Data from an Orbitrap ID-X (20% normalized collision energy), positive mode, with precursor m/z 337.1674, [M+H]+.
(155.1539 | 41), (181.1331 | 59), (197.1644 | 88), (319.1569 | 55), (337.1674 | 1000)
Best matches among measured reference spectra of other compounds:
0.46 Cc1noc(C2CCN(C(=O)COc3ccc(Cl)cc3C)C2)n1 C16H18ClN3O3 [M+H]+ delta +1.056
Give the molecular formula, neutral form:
C18H25ClN2O2
Write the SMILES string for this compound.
CN1CCCC1C1CCCN1C(=O)CC(O)c1ccc(Cl)cc1
